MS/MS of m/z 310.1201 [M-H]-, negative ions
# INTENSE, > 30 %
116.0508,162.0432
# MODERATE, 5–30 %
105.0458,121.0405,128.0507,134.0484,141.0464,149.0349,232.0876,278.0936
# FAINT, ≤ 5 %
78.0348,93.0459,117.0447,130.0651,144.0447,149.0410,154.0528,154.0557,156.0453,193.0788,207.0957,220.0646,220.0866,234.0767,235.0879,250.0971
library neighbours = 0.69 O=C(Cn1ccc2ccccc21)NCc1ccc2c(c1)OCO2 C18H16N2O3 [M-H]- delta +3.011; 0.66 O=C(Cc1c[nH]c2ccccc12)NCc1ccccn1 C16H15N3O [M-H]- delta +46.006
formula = C17H17N3O3
smiles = COC(=O)c1[nH]c(C)cc1NC(=O)Cc1c[nH]c2ccccc12
instrument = Bruker timsTOF Pro 2
collision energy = 40 eV
ccs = 172.7
